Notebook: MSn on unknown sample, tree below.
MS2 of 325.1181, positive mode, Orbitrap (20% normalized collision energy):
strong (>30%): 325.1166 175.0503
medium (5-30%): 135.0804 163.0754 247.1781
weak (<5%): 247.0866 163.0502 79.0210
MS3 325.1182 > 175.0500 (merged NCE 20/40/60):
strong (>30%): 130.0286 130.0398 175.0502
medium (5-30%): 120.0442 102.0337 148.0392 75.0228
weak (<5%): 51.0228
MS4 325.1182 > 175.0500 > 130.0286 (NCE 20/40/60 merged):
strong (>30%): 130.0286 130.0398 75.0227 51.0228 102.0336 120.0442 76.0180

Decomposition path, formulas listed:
C18H17N2O4+ -(C9H10O2)-> C9H7N2O2+ -(CH3NO)-> C8H4NO+
Q: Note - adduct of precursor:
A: [M+H]+
Q: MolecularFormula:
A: C18H16N2O4
Q: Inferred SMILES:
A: c12ccccc1C(=O)N(NC(=O)COc1cc(C)cc(C)c1)C2=O
